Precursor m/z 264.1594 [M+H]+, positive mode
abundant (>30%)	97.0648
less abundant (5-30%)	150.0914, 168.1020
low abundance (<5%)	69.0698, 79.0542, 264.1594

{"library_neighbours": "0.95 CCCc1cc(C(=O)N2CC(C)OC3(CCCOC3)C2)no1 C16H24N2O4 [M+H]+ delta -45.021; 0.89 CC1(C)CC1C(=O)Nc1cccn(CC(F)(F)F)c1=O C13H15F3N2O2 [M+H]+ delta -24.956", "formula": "C15H21NO3", "fragments": "168.1020 C9H14NO2+, 150.0914 C9H12NO+, 97.0648 C6H9O+", "smiles": "COc1cc(CCO)ccc1NC(=O)C1CC1(C)C", "instrument": "Orbitrap ID-X", "collision_energy": "20% (normalized)"}
